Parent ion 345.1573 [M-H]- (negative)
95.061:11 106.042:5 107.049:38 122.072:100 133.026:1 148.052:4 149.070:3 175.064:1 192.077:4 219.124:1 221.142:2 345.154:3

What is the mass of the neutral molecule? 346.1641
So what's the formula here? C17H22N4O4
Functional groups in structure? carboxylic acid; amide; pyrrolidine; furan; pyrazole
Write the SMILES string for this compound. CCN(Cc1ccoc1)C(=O)C1CCC(C(=O)O)N1c1cnn(C)c1
Instrument: Bruker timsTOF Pro 2
CE: 40 eV
Collision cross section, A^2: 179.4
